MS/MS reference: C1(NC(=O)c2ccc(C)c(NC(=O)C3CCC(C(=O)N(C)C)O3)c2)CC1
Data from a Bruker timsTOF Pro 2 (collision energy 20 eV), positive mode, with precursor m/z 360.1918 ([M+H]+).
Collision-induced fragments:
strong (>30%): 142.087 [C7H12NO2+] 303.134 [C16H19N2O4+]
medium (5-30%): 114.092 [C6H12NO+] 170.082 [C8H12NO3+] 360.193 [C19H26N3O4+]
weak (<5%): 230.082 [C13H12NO3+] 287.140 [C16H19N2O3+]
CCS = 193.6
